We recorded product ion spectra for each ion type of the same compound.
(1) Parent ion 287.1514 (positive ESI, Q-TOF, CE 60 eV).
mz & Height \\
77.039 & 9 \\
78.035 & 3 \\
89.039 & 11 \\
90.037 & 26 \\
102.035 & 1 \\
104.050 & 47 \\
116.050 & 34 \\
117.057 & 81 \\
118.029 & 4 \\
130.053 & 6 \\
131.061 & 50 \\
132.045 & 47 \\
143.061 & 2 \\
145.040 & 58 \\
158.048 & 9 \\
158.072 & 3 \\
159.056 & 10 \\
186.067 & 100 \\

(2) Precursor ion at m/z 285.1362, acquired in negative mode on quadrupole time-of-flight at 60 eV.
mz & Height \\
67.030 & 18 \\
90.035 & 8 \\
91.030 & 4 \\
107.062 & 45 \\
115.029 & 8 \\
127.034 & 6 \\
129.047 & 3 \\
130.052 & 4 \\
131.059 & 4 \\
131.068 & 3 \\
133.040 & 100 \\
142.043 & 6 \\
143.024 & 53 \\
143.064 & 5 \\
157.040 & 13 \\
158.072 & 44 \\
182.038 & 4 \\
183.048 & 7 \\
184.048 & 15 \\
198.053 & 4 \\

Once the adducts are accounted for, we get 286.1441 from 287.1514 as [M+H]+, 286.1435 from 285.1362 as [M-H]-.
{"formula": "C15H18N4O2", "fragments": "from the [M-H]- precursor, 158.072 C9H8N3-; 157.040 C9H5N2O-; 130.052 C8H6N2-; 90.035 C6H4N-; 67.030 C3H3N2-", "name": "N'-[3-(1H-imidazol-1-yl)phenyl]-N-methyl-N-(propan-2-yl)ethanediamide", "smiles": "CC(C)N(C)C(=O)C(=O)Nc1cccc(-n2ccnc2)c1"}
